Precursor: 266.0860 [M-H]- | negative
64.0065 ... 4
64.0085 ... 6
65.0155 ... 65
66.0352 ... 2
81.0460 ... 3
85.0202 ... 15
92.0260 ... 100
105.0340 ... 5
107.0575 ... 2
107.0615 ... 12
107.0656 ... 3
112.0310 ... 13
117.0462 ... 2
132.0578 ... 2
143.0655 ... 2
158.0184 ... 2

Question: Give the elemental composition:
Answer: C11H11F2N5O
Question: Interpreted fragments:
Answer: 112.0310 C4H3FN3-; 107.0615 C6H7N2-; 92.0260 C4H2N3-; 64.0065 C3N2-
Question: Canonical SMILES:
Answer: C1(c2cc(C(=O)Nc3cnn(C(F)F)c3)n[nH]2)CC1
Question: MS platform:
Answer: Bruker timsTOF Pro 2
Question: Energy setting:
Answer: 60 eV
Question: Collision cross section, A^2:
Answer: 160.3
